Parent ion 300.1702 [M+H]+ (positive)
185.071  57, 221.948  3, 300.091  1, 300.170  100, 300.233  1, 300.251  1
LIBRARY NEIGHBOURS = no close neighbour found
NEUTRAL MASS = 299.1634
FORMULA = C17H21N3O2
GROUPS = amide; benzene ring; pyrazole
SMILES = C1CCC(CNC(=O)c2cnn(-c3ccccc3C)c2)CO1
INSTRUMENT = Orbitrap ID-X
COLLISION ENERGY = NCE 15
